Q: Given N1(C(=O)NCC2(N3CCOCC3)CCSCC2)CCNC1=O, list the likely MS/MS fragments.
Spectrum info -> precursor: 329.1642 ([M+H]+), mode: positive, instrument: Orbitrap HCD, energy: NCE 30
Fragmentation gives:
<peaks>
  <pt mz="79.054" intensity="4"/>
  <pt mz="88.075" intensity="58" ion="C4H10NO+"/>
  <pt mz="113.042" intensity="100" ion="C6H9S+"/>
  <pt mz="130.061" intensity="4" ion="C4H8N3O2+"/>
  <pt mz="156.048" intensity="3" ion="C7H10NOS+"/>
  <pt mz="242.096" intensity="40" ion="C10H16N3O2S+"/>
  <pt mz="329.164" intensity="15" ion="C14H25N4O3S+"/>
</peaks>
